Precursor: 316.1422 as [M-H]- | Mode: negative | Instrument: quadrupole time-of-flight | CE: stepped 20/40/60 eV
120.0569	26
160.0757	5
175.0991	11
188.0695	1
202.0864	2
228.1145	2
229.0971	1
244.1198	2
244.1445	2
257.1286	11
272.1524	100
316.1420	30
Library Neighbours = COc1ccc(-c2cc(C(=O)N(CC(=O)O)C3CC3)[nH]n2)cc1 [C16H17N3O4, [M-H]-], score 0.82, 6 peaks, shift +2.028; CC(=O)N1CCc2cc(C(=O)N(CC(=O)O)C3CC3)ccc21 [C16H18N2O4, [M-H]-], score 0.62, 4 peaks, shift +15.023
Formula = C15H19N5O3
Smiles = N1(C(=O)c2cc(-c3c(C)nn(C)c3C)n[nH]2)CCCC1C(=O)O
